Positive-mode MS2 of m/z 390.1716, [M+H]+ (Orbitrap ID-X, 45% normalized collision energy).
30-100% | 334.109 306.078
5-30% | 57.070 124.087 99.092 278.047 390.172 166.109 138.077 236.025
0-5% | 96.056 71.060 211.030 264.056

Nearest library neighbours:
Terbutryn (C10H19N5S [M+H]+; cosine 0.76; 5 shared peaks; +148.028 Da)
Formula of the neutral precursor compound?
C14H21F6N5O
Formula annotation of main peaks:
306.078 C8H10F6N5O+, 166.109 C7H12N5+, 57.070 C4H9+
In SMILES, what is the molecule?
CCC(C)Nc1nc(OC(C(F)(F)F)C(F)(F)F)nc(N(CC)CC)n1
